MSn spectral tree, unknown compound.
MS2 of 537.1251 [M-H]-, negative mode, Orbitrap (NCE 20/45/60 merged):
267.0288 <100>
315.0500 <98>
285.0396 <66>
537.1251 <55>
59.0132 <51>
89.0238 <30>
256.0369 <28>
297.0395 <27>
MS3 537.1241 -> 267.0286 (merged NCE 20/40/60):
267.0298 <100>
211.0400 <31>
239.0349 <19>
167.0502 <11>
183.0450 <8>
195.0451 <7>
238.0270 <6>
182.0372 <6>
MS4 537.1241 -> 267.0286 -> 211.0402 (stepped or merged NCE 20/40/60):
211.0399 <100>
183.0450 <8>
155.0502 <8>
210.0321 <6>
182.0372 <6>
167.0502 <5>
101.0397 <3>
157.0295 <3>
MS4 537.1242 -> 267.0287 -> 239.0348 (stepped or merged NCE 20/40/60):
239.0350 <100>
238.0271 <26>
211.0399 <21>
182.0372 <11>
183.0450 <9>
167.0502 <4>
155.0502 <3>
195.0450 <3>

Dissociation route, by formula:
C24H25O14- -(C9H18O9)-> C15H7O5- -(C2O2)-> C13H7O3-
C24H25O14- -(C9H18O9)-> C15H7O5- -(CO)-> C14H7O4-
{"formula": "C24H26O14", "np_class": "Shikimates and Phenylpropanoids; Xanthones", "name": "Sibiricaxanthone B", "smiles": "c12c(O)c(C3OC(CO)C(O)C(O)C3OC3OCC(O)(CO)C3O)c(O)cc1oc1ccc(O)cc1c2=O", "reported_from": "Polygala sibirica, Polygala tenuifolia"}
